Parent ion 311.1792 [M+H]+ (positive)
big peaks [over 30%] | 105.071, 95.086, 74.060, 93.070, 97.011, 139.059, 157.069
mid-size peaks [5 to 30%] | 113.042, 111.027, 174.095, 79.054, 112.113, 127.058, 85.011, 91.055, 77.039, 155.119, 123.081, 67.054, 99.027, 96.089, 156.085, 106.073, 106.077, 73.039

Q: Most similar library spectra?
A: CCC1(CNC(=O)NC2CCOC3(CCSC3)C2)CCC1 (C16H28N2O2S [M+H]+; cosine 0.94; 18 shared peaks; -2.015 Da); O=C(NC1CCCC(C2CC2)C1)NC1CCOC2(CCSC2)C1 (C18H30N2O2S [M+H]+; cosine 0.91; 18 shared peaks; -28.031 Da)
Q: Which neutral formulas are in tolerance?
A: C24H22 (-0.7 ppm), C16H26N2O2S (+1.4 ppm), C11H27ClN6S (+4.1 ppm), C17H27O3P (+6.9 ppm), C16H23FN2O3 (+8.6 ppm); 25 CHNOPSFCl formulas within 10 ppm
Q: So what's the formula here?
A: C16H26N2O2S
Q: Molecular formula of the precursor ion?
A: C16H27N2O2S+
Q: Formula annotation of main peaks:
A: 105.071 C8H9+; 95.086 C7H11+; 74.060 C3H8NO+
Q: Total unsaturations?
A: 5
Q: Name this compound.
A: 1-[(cyclohex-3-en-1-yl)methyl]-3-{6-oxa-2-thiaspiro[4.5]decan-9-yl}urea
Q: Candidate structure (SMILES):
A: O=C(NCC1CC=CCC1)NC1CCOC2(CCSC2)C1
Q: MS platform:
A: Bruker timsTOF Pro 2
Q: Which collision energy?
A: 40 eV
Q: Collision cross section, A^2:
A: 176.6
